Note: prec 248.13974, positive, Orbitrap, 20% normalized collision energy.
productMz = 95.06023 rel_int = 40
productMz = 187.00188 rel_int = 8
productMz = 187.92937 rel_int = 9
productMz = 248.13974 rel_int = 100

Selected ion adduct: [M+H-H2O]+. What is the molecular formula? C13H19N3O3. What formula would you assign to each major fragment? 95.06023 C5H7N2+. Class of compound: Pyridines and derivatives. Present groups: amide, pyridine. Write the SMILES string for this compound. O=C(CCCCCCC(=O)Nc1cccnc1)NO. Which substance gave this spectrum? pyroxamide.
